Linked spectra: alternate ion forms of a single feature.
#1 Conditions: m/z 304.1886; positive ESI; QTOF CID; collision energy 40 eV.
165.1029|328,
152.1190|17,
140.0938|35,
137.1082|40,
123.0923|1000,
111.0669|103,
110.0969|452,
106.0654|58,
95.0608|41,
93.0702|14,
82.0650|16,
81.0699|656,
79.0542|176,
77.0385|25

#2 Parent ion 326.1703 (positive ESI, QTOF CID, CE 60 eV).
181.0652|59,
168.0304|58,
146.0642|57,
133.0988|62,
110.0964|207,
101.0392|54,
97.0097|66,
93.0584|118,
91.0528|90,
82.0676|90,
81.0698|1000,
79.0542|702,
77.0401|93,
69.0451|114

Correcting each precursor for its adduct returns 303.1813 from 304.1886 as [M+H]+, 303.1811 from 326.1703 as [M+Na]+.
What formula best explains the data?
C14H21N7O
Note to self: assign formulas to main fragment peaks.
from the [M+Na]+ precursor, 110.0964 C7H12N+, 81.0698 C6H9+, 79.0542 C6H7+, 77.0401 C6H5+, 69.0451 C3H5N2+
Report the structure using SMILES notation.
Cc1nc(C2(NCc3nnnn3C3CC3)CCCCC2)no1
